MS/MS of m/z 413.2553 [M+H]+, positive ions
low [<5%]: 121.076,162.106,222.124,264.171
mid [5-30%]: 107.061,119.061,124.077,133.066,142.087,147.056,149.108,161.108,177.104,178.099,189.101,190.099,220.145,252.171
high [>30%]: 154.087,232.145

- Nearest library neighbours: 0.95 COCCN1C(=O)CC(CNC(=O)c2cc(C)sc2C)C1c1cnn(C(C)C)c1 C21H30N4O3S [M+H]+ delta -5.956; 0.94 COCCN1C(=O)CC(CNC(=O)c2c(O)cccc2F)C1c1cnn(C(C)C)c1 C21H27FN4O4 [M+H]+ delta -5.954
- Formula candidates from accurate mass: C15H34ClFN8O2 (+0.7 ppm), C18H35F3N4OS (-0.8 ppm), C22H40Cl2F2 (+1.2 ppm), C23H32N4O3 (+1.4 ppm); 61 CHNOPSFCl formulas within 10 ppm
- Formula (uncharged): C23H32N4O3
- Can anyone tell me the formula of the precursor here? C23H33N4O3+
- Fragment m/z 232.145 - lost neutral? C10H15NO2
- Tentative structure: O(C)CCN1C(=O)CC(CNC(=O)c2cc(C)cc(C)c2)C1c1cnn(C(C)C)c1
- Instrument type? Bruker timsTOF Pro 2
- Which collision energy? 40 eV
- CCS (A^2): 206.2
